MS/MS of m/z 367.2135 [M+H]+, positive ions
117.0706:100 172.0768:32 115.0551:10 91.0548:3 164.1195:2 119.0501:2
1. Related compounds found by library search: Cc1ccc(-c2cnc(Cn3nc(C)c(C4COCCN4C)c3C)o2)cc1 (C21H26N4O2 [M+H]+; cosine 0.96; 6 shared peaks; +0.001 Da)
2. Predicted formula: C21H26N4O2
3. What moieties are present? tertiary amine; benzene ring; morpholine; pyrazole
4. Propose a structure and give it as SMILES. Cc1ccccc1-c1cnc(Cn2nc(C)c(C3COCCN3C)c2C)o1
5. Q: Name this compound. 3-(3,5-dimethyl-1-{[5-(2-methylphenyl)-1,3-oxazol-2-yl]methyl}-1H-pyrazol-4-yl)-4-methylmorpholine
6. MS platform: Bruker timsTOF Pro 2
7. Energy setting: 40 eV
8. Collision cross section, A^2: 198.4
